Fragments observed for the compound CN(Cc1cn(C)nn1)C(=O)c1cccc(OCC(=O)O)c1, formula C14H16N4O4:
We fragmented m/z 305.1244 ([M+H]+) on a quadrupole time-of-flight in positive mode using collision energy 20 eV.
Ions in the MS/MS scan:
• 179.034 -> 100
• 210.077 -> 65
• 192.066 -> 40
• 68.050 -> 17
• 305.125 -> 14
• 164.072 -> 9
CCS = 173.6
